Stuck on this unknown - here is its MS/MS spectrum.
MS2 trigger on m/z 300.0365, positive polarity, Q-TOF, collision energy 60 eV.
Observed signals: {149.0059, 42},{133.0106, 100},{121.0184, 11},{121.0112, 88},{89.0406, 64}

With [M+H]+ as the ion type, we get M = 300.0365 - 1.0073 = 299.0292.
Formula: C12H13NO4S2, +2.1 ppm, RDBE 7 (one of 54 candidates at 10 ppm).
Main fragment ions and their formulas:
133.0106 C8H5S+, loss of C4H9NO4S
121.0184 C3H7NO2S+, loss of C9H7O2S
What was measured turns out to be CC(C(=O)O)N(C)S(=O)(=O)c1csc2ccccc12, i.e. C12H13NO4S2.
